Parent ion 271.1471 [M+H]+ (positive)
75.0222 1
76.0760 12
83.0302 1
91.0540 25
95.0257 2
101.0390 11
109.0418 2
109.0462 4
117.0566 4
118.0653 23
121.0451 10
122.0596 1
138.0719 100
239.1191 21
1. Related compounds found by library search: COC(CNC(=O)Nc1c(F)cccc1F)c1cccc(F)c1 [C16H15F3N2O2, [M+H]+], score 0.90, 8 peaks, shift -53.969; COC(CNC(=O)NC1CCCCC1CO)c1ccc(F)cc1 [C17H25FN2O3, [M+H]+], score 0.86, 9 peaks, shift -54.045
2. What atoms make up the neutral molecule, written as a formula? C13H19FN2O3
3. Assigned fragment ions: 239.1191 C12H16FN2O2+, 138.0719 C8H9FN+, 118.0653 C8H8N+, 91.0540 C7H7+, 76.0760 C3H10NO+
4. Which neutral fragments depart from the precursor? CH4O (methanol) to 239.1191
5. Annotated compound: 1-[2-(4-fluorophenyl)-2-methoxyethyl]-3-(1-hydroxypropan-2-yl)urea
6. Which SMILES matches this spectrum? COC(CNC(=O)NC(C)CO)c1ccc(F)cc1
7. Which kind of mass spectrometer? Bruker timsTOF Pro 2
8. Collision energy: stepped 20/40/60 eV
9. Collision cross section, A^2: 160.8
